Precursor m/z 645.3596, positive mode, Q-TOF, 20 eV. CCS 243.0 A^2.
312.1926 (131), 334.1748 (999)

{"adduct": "[2M+Na]+", "neutral_mass": "311.1845", "formula": "C15H25N3O4", "precursor_ion": "C30H50N6NaO8+"}
